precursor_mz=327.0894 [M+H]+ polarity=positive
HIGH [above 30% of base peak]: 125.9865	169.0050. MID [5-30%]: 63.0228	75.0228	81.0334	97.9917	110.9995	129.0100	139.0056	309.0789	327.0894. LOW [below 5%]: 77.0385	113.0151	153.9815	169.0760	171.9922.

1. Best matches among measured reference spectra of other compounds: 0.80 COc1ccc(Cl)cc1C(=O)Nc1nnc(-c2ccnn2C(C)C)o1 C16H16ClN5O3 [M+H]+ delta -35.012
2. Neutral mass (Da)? 326.0822
3. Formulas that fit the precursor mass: C18H15ClN2O2 (-0.3 ppm), C9H17ClFN6O2P (-0.6 ppm), C7H18Cl2F2N6O2 (-4.6 ppm), C16H14N4O2S (-5.0 ppm); 36 CHNOPSFCl formulas within 5 ppm
4. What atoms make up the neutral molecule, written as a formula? C18H15ClN2O2
5. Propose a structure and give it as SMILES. COc1ccc(Cl)cc1C(=O)Nc1cccc2ccc(C)nc12
6. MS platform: Orbitrap ID-X, MSn scans merged into one pseudo-MS2
7. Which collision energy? merged NCE 20/30/40/60
